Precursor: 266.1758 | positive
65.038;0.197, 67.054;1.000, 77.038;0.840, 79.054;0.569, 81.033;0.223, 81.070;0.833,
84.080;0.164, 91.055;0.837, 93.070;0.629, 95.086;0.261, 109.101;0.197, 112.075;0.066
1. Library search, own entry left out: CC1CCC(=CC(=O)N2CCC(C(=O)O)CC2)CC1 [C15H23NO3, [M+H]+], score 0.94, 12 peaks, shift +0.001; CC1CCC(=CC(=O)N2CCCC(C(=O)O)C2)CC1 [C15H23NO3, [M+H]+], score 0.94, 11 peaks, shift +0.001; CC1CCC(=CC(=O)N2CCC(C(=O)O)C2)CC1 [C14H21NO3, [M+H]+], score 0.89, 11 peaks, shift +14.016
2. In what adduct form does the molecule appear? [M+H]+
3. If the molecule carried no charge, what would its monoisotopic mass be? 265.1678
4. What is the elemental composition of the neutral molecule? C15H23NO3
5. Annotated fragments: 93.070 C7H9+, 91.055 C7H7+, 81.070 C6H9+, 77.038 C6H5+, 67.054 C5H7+
6. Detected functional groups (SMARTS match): carboxylic acid; amide; pyrrolidine
7. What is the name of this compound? 3-methyl-1-[2-(4-methylcyclohexylidene)acetyl]pyrrolidine-3-carboxylic acid
8. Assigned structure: CC1CCC(=CC(=O)N2CCC(C)(C(=O)O)C2)CC1
9. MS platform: Bruker timsTOF Pro 2
10. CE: 60 eV
11. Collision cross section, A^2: 165.2
